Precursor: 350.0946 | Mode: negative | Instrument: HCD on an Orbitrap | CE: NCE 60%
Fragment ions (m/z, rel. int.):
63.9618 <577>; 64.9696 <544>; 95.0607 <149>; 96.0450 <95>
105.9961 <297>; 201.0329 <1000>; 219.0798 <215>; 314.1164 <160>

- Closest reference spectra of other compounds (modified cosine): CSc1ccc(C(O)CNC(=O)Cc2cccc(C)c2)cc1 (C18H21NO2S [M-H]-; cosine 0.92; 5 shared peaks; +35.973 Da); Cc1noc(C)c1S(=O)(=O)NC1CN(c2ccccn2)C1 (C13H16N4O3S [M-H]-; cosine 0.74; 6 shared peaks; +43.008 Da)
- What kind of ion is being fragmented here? [M+Cl]-
- Neutral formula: C13H21N3O4S
- Can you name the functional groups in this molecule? tertiary amine, sulfonamide
- Deduced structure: Cc1noc(C)c1S(=O)(=O)NC1CN(C2CCOCC2)C1
- Title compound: 3,5-Dimethyl-N-[1-(oxan-4-yl)azetidin-3-yl]-1,2-oxazole-4-sulfonamide
